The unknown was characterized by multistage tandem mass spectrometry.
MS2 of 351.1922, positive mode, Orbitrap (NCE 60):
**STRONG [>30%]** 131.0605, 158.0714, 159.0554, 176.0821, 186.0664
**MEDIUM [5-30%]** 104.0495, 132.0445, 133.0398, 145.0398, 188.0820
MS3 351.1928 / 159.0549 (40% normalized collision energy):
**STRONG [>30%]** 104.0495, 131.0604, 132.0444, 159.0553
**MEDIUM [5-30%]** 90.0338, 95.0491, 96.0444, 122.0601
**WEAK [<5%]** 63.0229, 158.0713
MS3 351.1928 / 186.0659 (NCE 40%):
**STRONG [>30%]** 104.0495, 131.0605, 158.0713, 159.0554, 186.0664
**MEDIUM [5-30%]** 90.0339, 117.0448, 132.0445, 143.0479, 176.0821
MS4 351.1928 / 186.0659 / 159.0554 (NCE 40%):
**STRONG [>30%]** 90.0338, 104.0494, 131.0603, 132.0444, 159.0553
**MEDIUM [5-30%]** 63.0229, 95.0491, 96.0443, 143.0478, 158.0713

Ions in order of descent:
C19H23N6O+, minus C10H16N4 gives C9H7N2O+
C19H23N6O+, minus C9H15N3 gives C10H8N3O+, minus CHN gives C9H7N2O+
Adduct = [M+H]+
Formula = C19H22N6O
Smiles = Cn1cc(-c2ncccc2C(=O)N2CCC(c3ccnn3C)CC2)cn1
